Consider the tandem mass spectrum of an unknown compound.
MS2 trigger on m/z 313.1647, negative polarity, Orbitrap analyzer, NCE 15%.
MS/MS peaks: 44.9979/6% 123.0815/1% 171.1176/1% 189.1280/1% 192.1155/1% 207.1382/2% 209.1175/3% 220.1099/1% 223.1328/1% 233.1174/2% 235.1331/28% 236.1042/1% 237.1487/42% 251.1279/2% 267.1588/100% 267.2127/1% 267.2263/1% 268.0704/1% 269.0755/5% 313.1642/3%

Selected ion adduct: [M+HCOO]-
Formula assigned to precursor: C16H25O6-
For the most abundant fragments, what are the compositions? 267.1588 C15H23O4-; 237.1487 C14H21O3-; 235.1331 C14H19O3-
What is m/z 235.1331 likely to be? C14H19O3-
Which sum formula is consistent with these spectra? C15H24O4
What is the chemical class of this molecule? Carbonyl compounds
Compound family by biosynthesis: Terpenoids > Sesquiterpenoids
Elucidated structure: CC1=CC(=O)C2C(C)(C)CC(O)CC2(C)C1(O)CO
Title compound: Ustusol b
